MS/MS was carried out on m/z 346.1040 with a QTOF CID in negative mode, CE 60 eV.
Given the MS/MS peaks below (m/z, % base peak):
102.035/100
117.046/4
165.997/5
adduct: [M-H]-
neutral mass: 347.1104
formula: C17H18FN3O2S
rdbe: 10
smiles: CN(C)C(CNS(=O)(=O)c1cccc(C#N)c1)c1cccc(F)c1
name: 3-cyano-N-[2-(dimethylamino)-2-(3-fluorophenyl)ethyl]benzene-1-sulfonamide
